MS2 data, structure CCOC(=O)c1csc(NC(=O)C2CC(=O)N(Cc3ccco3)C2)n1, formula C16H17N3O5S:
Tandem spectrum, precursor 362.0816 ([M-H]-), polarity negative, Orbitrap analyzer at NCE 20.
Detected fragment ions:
362.079 999
171.022 154
57.975 34
